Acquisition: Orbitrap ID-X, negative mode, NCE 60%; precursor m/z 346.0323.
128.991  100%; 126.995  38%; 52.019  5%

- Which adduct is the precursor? [M-H]-
- Formula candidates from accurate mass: C14H15ClFNO4S (+0.4 ppm), C8H15Cl2N5O6 (-1.0 ppm), C13H7F2N7OS (-1.5 ppm), C10H5F4N7O3 (+1.7 ppm), C15H10F5NOS (-2.2 ppm); 58 CHNOPSFCl formulas within 5 ppm
- Candidate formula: C14H15ClFNO4S
- Formula, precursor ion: C14H14ClFNO4S-
- Which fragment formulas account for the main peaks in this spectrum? 128.991 C6H3ClF-
- Functional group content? carboxylic acid; sulfonamide; benzene ring; pyrrolidine; aryl fluoride; aryl chloride
- Give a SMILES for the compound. O=C(O)C1C2CCCC2CN1S(=O)(=O)c1cccc(Cl)c1F
